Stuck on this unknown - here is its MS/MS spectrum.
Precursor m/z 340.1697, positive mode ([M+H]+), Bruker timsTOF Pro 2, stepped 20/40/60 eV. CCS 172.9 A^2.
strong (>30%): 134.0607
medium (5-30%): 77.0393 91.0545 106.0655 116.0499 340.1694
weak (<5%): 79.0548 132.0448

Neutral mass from [M+H]+: 340.1697 - 1.0073 = 339.1624 Da.
Got 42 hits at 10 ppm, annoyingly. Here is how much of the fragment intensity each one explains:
C24H21NO +0.3 ppm, 100%
C16H23ClFN5 -0.5 ppm, 100%
C16H25N3O3S +2.2 ppm, 100%
C13H21N7O4 -9.1 ppm, 100%
While C16H25N3O3S and C24H21NO explain an equal share of the peaks, the assignment goes to C16H25N3O3S (+2.2 ppm, RDBE 6).
Given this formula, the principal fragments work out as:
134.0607 C8H8NO+, loss of C8H18N2O2S
116.0499 C8H6N+, loss of C8H20N2O3S
106.0655 C7H8N+, loss of C9H18N2O3S
91.0545 C7H7+, loss of C9H19N3O3S
77.0393 C6H5+, loss of C10H21N3O3S; phenyl
Each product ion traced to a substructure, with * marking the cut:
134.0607 *C(=O)c1ccccc1NC
106.0655 *c1ccccc1NC
77.0393 *c1ccccc1*
All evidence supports C16H25N3O3S with the connectivity CCCS(=O)(=O)NC1CCN(C(=O)c2ccccc2NC)CC1.
